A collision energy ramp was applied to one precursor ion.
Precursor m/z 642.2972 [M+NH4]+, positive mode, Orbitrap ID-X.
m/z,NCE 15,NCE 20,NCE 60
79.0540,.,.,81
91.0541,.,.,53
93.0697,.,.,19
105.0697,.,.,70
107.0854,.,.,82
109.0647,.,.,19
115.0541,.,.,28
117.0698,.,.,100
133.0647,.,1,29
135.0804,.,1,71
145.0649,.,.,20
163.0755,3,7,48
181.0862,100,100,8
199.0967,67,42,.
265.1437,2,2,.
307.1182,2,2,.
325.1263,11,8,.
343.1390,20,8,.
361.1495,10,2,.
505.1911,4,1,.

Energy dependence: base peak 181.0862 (C10H13O3+) at low CE -> 117.0698 (C9H9+) at high CE.
FRAGMENTS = 343.1390 C16H23O8+, 199.0967 C10H15O4+, 181.0862 C10H13O3+, 163.0755 C10H11O2+, 145.0649 C10H9O+, 135.0804 C9H11O+, 133.0647 C9H9O+, 117.0698 C9H9+
FORMULA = C27H44O16
NP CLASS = Terpenoids > Monoterpenoids
SMILES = CC(C)CC(=O)OC1OC=C(COC2OC(COC3OC(CO)C(O)C(O)C3O)C(O)C(O)C2O)C2CC(O)C(CO)C12
NAME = Kanokoside D
MAIN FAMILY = Caprifoliaceae
